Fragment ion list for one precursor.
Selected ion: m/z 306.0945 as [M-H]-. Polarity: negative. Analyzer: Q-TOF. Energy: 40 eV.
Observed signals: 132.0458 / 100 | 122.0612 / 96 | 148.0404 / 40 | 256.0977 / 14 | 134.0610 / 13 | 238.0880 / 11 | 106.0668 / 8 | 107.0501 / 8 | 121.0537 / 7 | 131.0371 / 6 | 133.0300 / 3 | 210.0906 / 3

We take [M-H]-, so the intact neutral weighs 306.0945 + 1.0073 = 307.1018 Da.
Elemental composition C16H15F2NO3 (-0.7 ppm, RDBE 9), picked from 42 formulas within 10 ppm.
Taking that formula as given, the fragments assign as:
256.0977 C15H14NO3-, loss of CF2
148.0404 C8H6NO2-, loss of C8H8F2O
134.0610 C8H8NO-, loss of C8H6F2O2
132.0458 C8H6NO-, loss of C8H8F2O2
122.0612 C7H8NO-, loss of C9H6F2O2
121.0537 C7H7NO-, loss of C9H7F2O2
107.0501 C7H7O-, loss of C9H7F2NO2
Portions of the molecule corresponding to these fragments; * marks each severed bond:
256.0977 *Oc1cccc(C)c1NC(=O)C1CC1c1ccco1
148.0404 *NC(=O)C1CC1c1ccco1
134.0610 *C(=O)Nc1c(*)cccc1C
132.0458 *C(=O)Nc1c(*)cccc1C
Output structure Cc1cccc(OC(F)F)c1NC(=O)C1CC1c1ccco1, formula C16H15F2NO3.
